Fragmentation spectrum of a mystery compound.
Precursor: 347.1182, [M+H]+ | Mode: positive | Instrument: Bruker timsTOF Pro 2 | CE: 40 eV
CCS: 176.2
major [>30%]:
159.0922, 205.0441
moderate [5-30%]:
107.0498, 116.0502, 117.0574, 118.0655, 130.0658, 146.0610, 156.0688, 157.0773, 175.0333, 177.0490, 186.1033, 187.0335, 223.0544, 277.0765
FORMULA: C16H18N4O3S
SMILES: Cc1ccccc1-n1ccnc1S(=O)(=O)Cc1noc(C(C)C)n1
